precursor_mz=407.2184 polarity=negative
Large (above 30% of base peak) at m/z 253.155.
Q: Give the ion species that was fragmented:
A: [M+HCOO]-
Q: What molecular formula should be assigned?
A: C20H30N2O4
Q: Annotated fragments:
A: 253.155 C13H21N2O3-
Q: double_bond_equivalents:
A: 7
Q: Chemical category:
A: Benzenoids > Benzene and substituted derivatives
Q: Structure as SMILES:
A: CCCCC(C=O)NC(=O)C(CC(C)C)NC(=O)OCc1ccccc1
Q: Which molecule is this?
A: calpeptin
Q: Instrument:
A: Orbitrap ID-X
Q: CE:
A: 15% (normalized)
